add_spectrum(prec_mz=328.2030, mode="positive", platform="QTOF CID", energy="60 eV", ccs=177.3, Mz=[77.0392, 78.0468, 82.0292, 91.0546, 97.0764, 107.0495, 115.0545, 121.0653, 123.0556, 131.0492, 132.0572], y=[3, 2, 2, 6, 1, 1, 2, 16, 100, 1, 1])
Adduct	[M+H]+
Formula	C19H25N3O2
Smiles	COc1ccc(C2CCCCCN2C(=O)c2cnn(C)c2C)cc1
